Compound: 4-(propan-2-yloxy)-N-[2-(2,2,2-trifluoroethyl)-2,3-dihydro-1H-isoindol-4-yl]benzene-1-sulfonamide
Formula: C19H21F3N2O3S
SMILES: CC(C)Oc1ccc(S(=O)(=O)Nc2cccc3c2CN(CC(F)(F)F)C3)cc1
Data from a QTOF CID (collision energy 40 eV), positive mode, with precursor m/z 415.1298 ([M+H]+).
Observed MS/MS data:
133.0767 93
147.0924 9
156.9962 30
181.0747 14
193.0893 25
197.0842 11
198.0920 37
209.0847 21
210.0921 34
212.1085 11
214.0728 12
215.0799 39
216.0875 100
262.0539 9
373.0845 13
